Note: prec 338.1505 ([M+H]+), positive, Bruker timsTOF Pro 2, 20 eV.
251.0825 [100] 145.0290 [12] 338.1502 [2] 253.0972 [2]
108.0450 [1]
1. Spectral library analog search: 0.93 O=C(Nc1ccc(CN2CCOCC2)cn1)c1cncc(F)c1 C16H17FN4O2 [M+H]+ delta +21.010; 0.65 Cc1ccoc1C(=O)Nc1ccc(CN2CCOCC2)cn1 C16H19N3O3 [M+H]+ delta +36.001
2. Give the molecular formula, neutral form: C19H19N3O3
3. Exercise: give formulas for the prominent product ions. 251.0825 C15H11N2O2+, 145.0290 C9H5O2+
4. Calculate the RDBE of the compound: 12
5. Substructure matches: amide; tertiary amine; benzene ring; pyridine; morpholine; furan
6. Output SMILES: O=C(Nc1ccc(CN2CCOCC2)cn1)c1cc2ccccc2o1
